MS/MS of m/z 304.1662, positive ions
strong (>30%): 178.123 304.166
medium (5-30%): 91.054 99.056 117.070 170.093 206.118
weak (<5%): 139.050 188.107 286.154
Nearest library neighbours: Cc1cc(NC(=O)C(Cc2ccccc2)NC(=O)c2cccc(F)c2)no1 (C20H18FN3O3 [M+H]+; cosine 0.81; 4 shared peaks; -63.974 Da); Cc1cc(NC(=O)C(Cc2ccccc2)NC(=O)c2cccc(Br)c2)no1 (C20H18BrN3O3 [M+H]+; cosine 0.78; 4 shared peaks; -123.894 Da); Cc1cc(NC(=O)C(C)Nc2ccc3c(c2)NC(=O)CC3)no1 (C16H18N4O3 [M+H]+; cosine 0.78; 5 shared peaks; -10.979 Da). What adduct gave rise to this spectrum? [M+H]+. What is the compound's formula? C16H21N3O3. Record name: 2-[(1-hydroxy-3-phenylpropan-2-yl)(methyl)amino]-N-(5-methyl-1,2-oxazol-3-yl)acetamide. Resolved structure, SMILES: Cc1cc(NC(=O)CN(C)C(CO)Cc2ccccc2)no1. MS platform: Bruker timsTOF Pro 2. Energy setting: 20 eV. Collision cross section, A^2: 170.8.
